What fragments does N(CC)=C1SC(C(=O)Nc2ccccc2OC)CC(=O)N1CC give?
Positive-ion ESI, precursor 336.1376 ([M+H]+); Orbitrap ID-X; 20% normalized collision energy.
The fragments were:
- up to 5%: 46.065, 126.055, 238.054
- 5 to 30%: 185.038, 185.075, 204.066
- over 30%: 133.080, 213.070, 336.138
